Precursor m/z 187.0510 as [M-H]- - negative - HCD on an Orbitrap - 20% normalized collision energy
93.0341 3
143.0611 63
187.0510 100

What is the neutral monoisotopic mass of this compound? 188.0586. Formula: C10H8N2O2. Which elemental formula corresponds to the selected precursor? C10H7N2O2-. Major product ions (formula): 143.0611 C9H7N2-. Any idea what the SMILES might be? O=C(O)c1ccc(-c2cnc[nH]2)cc1. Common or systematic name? 4-(1H-Imidazol-4-yl)benzoic Acid.
